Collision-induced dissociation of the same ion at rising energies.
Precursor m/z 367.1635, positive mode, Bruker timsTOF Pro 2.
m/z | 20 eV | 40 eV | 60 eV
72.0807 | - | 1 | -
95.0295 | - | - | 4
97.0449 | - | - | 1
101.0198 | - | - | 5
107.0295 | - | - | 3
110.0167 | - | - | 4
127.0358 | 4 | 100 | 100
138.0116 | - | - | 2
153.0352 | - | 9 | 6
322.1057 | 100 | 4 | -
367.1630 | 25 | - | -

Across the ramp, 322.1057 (C17H15F3NO2+) is the base peak at the low end and 127.0358 (C7H5F2+) at the high end.
Question: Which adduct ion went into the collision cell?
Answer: [M+H]+
Question: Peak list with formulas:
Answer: 322.1057 C17H15F3NO2+; 127.0358 C7H5F2+
Question: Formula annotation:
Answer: C19H21F3N2O2
Question: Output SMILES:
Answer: c1cc(F)cc(F)c1CN(CCN(C)C)C(=O)c1cc(F)ccc1OC
Question: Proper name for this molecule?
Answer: N-[(2,4-difluorophenyl)methyl]-N-[2-(dimethylamino)ethyl]-5-fluoro-2-methoxybenzamide
